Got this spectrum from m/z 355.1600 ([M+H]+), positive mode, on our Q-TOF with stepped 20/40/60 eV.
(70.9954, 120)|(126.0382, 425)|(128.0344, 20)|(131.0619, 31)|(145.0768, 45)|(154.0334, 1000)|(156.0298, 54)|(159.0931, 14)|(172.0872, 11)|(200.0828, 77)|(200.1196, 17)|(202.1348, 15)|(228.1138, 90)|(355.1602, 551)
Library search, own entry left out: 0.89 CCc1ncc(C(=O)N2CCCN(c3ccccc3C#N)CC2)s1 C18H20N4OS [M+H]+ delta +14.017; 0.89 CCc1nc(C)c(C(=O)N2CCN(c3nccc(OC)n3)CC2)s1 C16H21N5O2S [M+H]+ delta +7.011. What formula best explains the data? C19H22N4OS. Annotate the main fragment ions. 228.1138 C13H14N3O+, 200.0828 C11H10N3O+, 154.0334 C7H8NOS+, 145.0768 C9H9N2+, 126.0382 C6H8NS+. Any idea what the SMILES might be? C(C)c1nc(C)c(C(=O)N2CCCN(c3ccccc3C#N)CC2)s1.
